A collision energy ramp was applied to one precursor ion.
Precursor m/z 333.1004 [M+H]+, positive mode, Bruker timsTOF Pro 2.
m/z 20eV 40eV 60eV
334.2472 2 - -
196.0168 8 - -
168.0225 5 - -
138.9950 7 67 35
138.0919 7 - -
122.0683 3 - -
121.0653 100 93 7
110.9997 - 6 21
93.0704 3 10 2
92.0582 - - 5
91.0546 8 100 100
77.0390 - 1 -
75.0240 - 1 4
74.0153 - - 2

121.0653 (C8H9O+) rules the low-energy spectrum, and 91.0546 (C7H7+) rules the high-energy one.
Q: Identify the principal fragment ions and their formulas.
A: 138.9950 C7H4ClO+; 121.0653 C8H9O+; 110.9997 C6H4Cl+; 91.0546 C7H7+
Q: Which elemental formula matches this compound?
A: C17H17ClN2O3
Q: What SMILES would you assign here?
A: COc1ccccc1CNC(=O)CNC(=O)c1ccccc1Cl
